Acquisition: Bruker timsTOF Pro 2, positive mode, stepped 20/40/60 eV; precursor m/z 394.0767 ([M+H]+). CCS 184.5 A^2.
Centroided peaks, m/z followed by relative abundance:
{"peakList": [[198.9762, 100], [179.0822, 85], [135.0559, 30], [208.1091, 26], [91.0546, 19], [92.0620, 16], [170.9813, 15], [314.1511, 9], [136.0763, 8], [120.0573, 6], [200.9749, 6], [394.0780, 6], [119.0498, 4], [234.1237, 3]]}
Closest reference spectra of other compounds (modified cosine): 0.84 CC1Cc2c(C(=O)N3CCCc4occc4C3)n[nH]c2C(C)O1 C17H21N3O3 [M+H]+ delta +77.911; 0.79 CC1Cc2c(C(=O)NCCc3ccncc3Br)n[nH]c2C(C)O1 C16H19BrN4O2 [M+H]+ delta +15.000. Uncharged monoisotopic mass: 393.0688. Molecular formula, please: C17H20BrN3O3. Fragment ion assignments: 208.1091 C10H14N3O2+; 198.9762 C8H8BrO+; 179.0822 C9H11N2O2+; 135.0559 C7H7N2O+; 91.0546 C7H7+. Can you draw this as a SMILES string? CC1Cc2c(C(=O)N3CCCc4oc(Br)cc4C3)n[nH]c2C(C)O1.
